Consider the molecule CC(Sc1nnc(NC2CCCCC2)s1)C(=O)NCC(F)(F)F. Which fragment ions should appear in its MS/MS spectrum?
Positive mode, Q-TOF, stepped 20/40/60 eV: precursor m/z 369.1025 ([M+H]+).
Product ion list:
[83.086, 72][C6H11+] [84.056, 90] [106.011, 60][C3H2F2NO+] [112.052, 106] [126.017, 35][C3H3F3NO+] [126.053, 25][C4H7F3N+] [132.977, 23] [133.985, 63][C2H4N3S2+] [160.001, 76] [166.135, 121] [187.996, 94] [194.130, 75] [216.064, 30] [242.079, 91] [270.074, 937][C11H16N3OS2+] [287.025, 35][C7H10F3N4OS2+] [369.103, 999][C13H20F3N4OS2+]
